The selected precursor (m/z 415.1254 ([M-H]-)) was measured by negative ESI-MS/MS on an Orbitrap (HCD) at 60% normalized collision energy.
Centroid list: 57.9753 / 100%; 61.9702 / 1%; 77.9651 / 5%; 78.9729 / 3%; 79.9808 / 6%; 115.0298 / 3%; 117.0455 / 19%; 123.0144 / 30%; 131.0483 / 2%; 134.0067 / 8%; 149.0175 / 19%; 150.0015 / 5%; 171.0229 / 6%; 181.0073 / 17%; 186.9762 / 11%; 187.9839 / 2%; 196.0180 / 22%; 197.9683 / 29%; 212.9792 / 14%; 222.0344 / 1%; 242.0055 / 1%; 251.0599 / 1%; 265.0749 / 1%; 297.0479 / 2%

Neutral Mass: 416.1341
Precursor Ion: C20H23N4O2S2-
Fragments: 197.9683 C7H4NO2S2-; 123.0144 C6H5NS-; 57.9753 CNS-
Formula: C20H24N4O2S2
Rdbe: 11
Groups: tertiary amine; aniline nitrogen; sulfonamide; benzene ring; piperazine
Smiles: NS(=O)(=O)c1ccc(NC(=S)N2CCN(CC=Cc3ccccc3)CC2)cc1
